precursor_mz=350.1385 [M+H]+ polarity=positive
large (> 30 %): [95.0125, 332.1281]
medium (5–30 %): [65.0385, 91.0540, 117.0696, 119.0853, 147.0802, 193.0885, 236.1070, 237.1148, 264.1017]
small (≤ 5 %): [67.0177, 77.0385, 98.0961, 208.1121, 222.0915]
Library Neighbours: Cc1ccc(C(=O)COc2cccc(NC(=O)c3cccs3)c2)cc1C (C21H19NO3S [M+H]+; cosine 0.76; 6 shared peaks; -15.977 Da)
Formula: C21H19NO4
Fragments: 332.1281 C21H18NO3+, 264.1017 C17H14NO2+, 237.1148 C16H15NO+, 193.0885 C14H11N+, 119.0853 C9H11+, 95.0125 C5H3O2+, 91.0540 C7H7+, 65.0385 C5H5+
Diagnostic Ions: 77.0385 = phenyl
Groups: amide; ketone; benzene ring; furan
Name: N-{3-[1-methyl-2-(4-methylphenyl)-2-oxoethoxy]phenyl}-2-furamide
Smiles: Cc1ccc(C(=O)C(C)Oc2cccc(NC(=O)c3ccco3)c2)cc1
Instrument: Orbitrap ID-X, MSn scans merged into one pseudo-MS2
Collision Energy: NCE 20/30/40/60 merged
